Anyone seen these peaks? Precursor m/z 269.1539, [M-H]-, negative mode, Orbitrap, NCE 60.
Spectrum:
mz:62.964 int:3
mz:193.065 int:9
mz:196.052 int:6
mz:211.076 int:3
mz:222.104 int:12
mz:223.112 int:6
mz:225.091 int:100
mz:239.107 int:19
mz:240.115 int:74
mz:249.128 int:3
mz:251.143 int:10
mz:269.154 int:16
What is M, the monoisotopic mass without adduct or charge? 270.1620
Give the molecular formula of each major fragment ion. 251.143 C18H19O-; 240.115 C16H16O2-; 239.107 C16H15O2-; 225.091 C15H13O2-; 222.104 C16H14O-
What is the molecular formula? C18H22O2
Detected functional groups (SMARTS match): phenol; benzene ring
Elucidated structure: CCCc1ccc(O)c(-c2cc(CCC)ccc2O)c1
Molecule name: Tetrahydromagnolol
